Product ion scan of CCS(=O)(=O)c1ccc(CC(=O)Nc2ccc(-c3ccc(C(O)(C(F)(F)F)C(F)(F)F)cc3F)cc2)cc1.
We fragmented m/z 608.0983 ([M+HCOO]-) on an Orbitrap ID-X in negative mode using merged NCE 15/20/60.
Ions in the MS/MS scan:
# Mass	Abundance	Ion
63.962	2.3	O2S-
68.996	16.9	CF3-
106.042	4.8
132.022	2.4
154.009	100.0
183.048	34.5	C9H11O2S-
185.999	4.1
209.027	3.7	C10H9O3S-
282.054	3.6
308.033	2.1
378.035	81.1
492.088	4.1
562.090	73.6
